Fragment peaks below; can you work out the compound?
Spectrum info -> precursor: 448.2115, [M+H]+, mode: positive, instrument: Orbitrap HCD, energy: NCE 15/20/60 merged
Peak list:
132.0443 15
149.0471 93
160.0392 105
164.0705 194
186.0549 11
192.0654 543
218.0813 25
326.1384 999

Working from [M+H]+: M = 448.2115 - 1.0073 = 447.2042 Da.
73 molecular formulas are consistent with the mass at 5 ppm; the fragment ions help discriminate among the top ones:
C27H29NO5 -0.8 ppm, 100%
C22H30ClN5O3 +1.1 ppm, 100%
C21H30N5O4P +1.5 ppm, 100%
Rather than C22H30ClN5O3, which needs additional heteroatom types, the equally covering C27H29NO5 is selected (-0.8 ppm, RDBE 14).
Interpretation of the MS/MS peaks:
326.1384 C19H20NO4+, loss of C8H10O
192.0654 C10H10NO3+, loss of C17H20O2
164.0705 C9H10NO2+, loss of C18H20O3
160.0392 C9H6NO2+, loss of C18H24O3
149.0471 C8H7NO2+, loss of C19H23O3
Substructures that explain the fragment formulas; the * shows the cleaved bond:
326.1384 *C1C(C(=O)OC)=C(C)NC2=C1C(=O)CC(c1ccc(OC)cc1)C2
Confirmed: CCOc1ccc(C2C(C(=O)OC)=C(C)NC3=C2C(=O)CC(c2ccc(OC)cc2)C3)cc1 (C27H29NO5).
